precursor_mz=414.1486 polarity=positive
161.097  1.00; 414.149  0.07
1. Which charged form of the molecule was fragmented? [M+H]+
2. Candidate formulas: C21H23N3O4S (+1.0 ppm), C16H26F3N3O2S2 (-1.3 ppm), C16H29FNO6PS (-5.8 ppm), C12H26ClF2N3O8 (+8.9 ppm); 159 CHNOPSFCl formulas within 10 ppm
3. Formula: C21H23N3O4S
4. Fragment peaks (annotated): 161.097 C11H13O+
5. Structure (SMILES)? Cc1ccc(S(=O)(=O)n2nc(OC(=O)c3ccc(C(C)(C)C)cc3)cc2N)cc1
6. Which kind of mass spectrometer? Bruker timsTOF Pro 2
7. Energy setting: 20 eV
8. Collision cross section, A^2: 206.0
